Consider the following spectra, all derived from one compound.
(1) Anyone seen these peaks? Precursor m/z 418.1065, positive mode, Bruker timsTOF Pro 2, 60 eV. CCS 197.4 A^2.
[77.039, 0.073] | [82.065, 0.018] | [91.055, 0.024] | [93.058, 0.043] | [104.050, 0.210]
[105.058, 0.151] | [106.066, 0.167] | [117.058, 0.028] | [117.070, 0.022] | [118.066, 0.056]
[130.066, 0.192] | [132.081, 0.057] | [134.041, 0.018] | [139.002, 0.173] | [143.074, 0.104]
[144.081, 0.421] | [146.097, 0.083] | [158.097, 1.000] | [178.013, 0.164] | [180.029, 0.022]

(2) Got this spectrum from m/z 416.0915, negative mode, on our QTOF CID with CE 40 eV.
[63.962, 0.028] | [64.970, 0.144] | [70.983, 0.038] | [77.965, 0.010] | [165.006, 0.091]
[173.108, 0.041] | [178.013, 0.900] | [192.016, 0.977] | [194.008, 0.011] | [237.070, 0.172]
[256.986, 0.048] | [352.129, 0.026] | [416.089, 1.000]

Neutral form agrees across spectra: 417.0992 from 418.1065 as [M+H]+; 417.0988 from 416.0915 as [M-H]-.
- Give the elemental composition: C20H20FN3O2S2
- Fragmentation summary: from the [M+H]+ precursor, 178.013 C9H5FNS+; 146.097 C10H12N+; 106.066 C7H8N+; 105.058 C7H7N+; 104.050 C7H6N+
- Connectivity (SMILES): O=S(=O)(NCC1CCN(c2ccccc2)C1)c1csc(-c2ccc(F)cc2)n1
